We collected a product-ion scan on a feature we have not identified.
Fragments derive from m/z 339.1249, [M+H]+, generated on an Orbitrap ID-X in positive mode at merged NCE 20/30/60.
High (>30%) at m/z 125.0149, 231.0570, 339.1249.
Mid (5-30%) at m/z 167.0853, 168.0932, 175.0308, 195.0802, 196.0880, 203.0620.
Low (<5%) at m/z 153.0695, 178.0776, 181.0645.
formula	C20H19ClN2O
smiles	Clc1ccccc1COc1cccc(CNCc2cccnc2)c1
